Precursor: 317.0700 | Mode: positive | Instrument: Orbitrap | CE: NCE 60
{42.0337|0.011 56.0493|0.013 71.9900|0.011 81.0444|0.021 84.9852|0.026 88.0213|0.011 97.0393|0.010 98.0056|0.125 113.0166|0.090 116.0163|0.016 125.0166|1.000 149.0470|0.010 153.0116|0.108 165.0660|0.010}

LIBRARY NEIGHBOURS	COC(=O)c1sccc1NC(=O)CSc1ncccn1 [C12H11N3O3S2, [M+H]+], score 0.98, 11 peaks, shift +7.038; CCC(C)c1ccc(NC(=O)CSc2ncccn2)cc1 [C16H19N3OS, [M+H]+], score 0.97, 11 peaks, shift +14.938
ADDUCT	[M+H]+
CANDIDATE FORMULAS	C12H14F2N4S2 (-0.2 ppm), C14H12N4O3S (-0.9 ppm), C9H13ClN8OS (+1.8 ppm); 37 CHNOPSFCl formulas within 5 ppm
FORMULA	C14H12N4O3S
GROUPS	amide; thioether; benzene ring; pyrimidine
SMILES	O=C(CSc1ncccn1)NN=Cc1ccc2c(c1)OCO2
